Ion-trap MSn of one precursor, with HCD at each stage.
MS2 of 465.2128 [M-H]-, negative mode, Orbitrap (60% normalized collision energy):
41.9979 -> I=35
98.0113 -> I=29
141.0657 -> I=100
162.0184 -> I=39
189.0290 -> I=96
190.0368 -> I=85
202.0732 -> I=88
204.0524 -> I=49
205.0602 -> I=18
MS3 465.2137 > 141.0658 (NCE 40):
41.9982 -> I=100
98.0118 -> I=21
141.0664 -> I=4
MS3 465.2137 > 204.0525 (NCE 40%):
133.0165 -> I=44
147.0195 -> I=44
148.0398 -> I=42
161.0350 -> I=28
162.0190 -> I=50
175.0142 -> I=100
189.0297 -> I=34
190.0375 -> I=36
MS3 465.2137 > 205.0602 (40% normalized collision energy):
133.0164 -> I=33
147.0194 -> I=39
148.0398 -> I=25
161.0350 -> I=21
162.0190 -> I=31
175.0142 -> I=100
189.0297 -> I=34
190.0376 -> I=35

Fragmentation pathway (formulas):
C25H29N4O5- -(C15H21N2O2)-> C10H8N2O3-
- Molecular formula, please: C25H30N4O5
- Assigned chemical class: Carboxylic acids and derivatives / Amino acids, peptides, and analogues
- Which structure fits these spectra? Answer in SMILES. COc1cc2ncn(CC(=O)NC(C(=O)NCCc3ccccc3)C(C)C)c(=O)c2cc1OC
